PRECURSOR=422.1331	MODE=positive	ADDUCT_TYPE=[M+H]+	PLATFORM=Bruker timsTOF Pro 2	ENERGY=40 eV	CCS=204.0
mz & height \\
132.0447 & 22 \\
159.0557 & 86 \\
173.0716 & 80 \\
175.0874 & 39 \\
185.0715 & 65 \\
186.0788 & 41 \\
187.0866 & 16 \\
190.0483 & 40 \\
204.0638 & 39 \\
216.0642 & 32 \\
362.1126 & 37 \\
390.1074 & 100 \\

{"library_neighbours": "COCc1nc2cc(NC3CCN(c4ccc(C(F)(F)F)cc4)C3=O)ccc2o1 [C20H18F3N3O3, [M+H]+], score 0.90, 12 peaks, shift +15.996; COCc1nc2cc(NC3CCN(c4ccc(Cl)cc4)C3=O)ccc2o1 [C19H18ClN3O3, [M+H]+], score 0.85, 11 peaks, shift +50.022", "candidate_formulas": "C16H28N3O4PS2 (-0.1 ppm), C12H29Cl2N7OS2 (+1.5 ppm), C17H20ClN7O4 (-1.7 ppm), C20H18F3N3O4 (+2.1 ppm); 197 CHNOPSFCl formulas within 10 ppm", "formula": "C20H18F3N3O4", "precursor_ion": "C20H19F3N3O4+", "fragments": "390.1074 C19H15F3N3O3+, 190.0483 C8H7F3NO+, 186.0788 C11H10N2O+, 185.0715 C11H9N2O+, 159.0557 C9H7N2O+", "smiles": "COCc1nc2cc(NC3CCN(c4cccc(OC(F)(F)F)c4)C3=O)ccc2o1"}
